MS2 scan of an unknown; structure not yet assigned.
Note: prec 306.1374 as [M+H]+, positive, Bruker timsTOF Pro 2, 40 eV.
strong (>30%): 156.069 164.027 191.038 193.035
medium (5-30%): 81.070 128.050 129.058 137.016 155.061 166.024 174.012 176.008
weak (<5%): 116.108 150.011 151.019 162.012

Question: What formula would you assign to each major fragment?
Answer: 191.038 C10H8ClN2+; 174.012 C10H5ClN+; 162.012 C9H5ClN+; 128.050 C9H6N+; 81.070 C6H9+
Question: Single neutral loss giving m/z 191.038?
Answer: C6H13NO
Question: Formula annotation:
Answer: C16H20ClN3O
Question: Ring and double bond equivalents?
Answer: 8
Question: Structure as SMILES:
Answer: OC1CCC(NCc2c[nH]nc2-c2ccc(Cl)cc2)CC1
